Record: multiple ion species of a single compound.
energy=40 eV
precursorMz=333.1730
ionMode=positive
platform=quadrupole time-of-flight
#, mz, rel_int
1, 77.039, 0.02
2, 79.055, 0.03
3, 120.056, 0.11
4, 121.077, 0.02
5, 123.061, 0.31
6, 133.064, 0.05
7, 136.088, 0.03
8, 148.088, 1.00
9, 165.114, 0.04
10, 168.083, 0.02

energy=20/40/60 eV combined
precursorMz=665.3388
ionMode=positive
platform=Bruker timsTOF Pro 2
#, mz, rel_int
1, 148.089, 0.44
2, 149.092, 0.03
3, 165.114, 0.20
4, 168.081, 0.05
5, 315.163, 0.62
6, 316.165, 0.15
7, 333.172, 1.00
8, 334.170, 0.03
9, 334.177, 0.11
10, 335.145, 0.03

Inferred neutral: 332.1657 from 333.1730 as [M+H]+; 332.1658 from 665.3388 as [2M+H]+
1. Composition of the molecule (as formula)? C17H21FN4O2
2. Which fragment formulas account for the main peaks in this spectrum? from the [M+H]+ precursor, 133.064 C9H9O+, 123.061 C8H8F+
3. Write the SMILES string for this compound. Cc1ccc(F)c(CC(=O)NCC2CC(c3nnc[nH]3)CC2O)c1
